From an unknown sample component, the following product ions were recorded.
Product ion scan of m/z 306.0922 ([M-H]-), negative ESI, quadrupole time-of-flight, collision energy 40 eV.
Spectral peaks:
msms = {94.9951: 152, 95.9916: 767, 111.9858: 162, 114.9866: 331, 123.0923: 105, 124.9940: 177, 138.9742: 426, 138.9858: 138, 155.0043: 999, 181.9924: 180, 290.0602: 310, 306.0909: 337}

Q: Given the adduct [M-H]-, what is the neutral mass? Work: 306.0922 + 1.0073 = 307.0995 Da.
10 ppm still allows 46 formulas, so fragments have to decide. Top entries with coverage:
C14H17N3O3S +1.3 ppm, 100%
C11H18FN3O4S -2.4 ppm, 100%
C9H18ClN7OS +4.1 ppm, 100%
Candidate C14H17N3O3S preferred (+1.3 ppm, RDBE 8); candidates such as C11H18FN3O4S achieve the same coverage only with more heteroatom kinds.
Sub-formulas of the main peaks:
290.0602 C13H12N3O3S-, loss of CH4
181.9924 C7H4NO3S-, loss of C7H12N2
155.0043 C6H5NO2S-, loss of C8H11N2O
138.9742 C5HNO2S-, loss of C9H15N2O
95.9916 C4H2NS-, loss of C10H14N2O3
The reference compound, COC(=O)c1csc(NC(=O)c2cc(C(C)C)nn2C)c1, has the formula C14H17N3O3S.
